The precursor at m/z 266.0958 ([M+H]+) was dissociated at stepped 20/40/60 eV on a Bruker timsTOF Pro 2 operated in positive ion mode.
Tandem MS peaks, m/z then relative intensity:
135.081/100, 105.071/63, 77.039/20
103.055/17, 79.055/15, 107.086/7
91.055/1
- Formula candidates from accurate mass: C12H15N3O2S (+0.1 ppm), C6H14F3N3O5 (-0.1 ppm), C12H12F5N (-1.8 ppm), C13H16NO3P (+6.6 ppm); 23 CHNOPSFCl formulas within 10 ppm
- Identify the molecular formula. C12H15N3O2S
- Can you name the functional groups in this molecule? methoxy, benzene ring
- Proposed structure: COc1ccc(C)cc1Cn1cnnc1S(C)=O
